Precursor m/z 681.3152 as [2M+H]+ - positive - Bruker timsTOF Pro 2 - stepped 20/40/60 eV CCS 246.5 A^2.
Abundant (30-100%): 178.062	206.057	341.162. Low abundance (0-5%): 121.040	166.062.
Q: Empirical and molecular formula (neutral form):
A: C18H20N4O3
Q: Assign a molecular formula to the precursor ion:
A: C36H41N8O6+
Q: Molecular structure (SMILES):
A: CCc1cccc(C)c1NC(=O)Cn1c(=O)c(C#N)c(C)n(C)c1=O
